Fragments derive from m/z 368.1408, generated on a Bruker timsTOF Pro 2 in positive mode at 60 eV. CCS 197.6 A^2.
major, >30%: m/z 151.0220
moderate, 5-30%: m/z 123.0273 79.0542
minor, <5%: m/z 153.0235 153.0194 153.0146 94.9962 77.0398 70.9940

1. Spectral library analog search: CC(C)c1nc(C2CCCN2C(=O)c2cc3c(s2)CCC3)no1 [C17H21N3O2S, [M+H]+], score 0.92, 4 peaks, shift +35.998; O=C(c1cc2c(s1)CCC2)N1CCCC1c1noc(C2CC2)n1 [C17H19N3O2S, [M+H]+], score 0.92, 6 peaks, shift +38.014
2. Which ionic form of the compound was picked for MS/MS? [M+Na]+
3. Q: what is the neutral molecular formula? C18H23N3O2S
4. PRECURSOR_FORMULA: C18H23N3NaO2S+
5. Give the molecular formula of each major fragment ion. 151.0220 C8H7OS+, 123.0273 C7H7S+
6. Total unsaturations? 9
7. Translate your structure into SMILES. Cc1nc(C2(NC(=O)c3cc4c(s3)CCC4)CCCCCC2)no1
